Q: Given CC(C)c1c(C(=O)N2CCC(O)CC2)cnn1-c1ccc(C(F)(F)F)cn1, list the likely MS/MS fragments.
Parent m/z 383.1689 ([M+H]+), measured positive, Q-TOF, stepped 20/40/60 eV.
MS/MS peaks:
| m/z | rel. int. |
|---|---|
| 146.022 | 9 |
| 213.064 | 4 |
| 227.080 | 4 |
| 237.065 | 3 |
| 254.091 | 12 |
| 264.075 | 5 |
| 282.086 | 100 |
| 383.170 | 86 |
